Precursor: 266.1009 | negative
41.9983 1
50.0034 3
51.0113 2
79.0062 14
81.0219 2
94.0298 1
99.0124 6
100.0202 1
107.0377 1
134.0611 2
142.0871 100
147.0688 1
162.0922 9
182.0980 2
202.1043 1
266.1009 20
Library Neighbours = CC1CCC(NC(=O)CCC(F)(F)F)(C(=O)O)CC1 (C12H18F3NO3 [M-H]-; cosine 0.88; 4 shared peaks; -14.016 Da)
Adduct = [M-H]-
Candidate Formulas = C17H17NS (0.0 ppm), C11H16F3NO3 (-0.2 ppm), C9H21N3O2S2 (+2.5 ppm); 7 CHNOPSFCl formulas within 5 ppm
Formula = C11H16F3NO3
Smiles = CC1(C(=O)O)CCCN(C(=O)CCC(F)(F)F)C1
Instrument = Orbitrap ID-X, MSn scans merged into one pseudo-MS2
Collision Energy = stepped or merged NCE 20/30/40/60
